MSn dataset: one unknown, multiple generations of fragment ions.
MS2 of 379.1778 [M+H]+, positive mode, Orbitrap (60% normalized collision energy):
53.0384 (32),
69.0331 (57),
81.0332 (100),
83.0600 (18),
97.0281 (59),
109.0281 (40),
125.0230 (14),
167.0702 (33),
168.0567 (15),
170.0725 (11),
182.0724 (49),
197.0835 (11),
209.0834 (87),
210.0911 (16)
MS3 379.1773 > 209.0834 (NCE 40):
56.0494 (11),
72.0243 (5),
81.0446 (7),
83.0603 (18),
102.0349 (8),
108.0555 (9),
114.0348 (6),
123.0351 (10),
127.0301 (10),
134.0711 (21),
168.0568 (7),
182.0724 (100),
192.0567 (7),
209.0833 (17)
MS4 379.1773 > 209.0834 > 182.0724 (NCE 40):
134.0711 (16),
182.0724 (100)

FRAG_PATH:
C18H24FN4O4+ -(C9H14O3)-> C9H10FN4O+ -(CHN)-> C8H9FN3O+
{"formula": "C18H23FN4O4", "smiles": "Cc1nc(N2CCN(C(=O)c3ccc(COC(C)C)o3)CC2)[nH]c(=O)c1F", "name": "5-fluoro-6-methyl-2-(4-{5-[(propan-2-yloxy)methyl]furan-2-carbonyl}piperazin-1-yl)-3,4-dihydropyrimidin-4-one"}
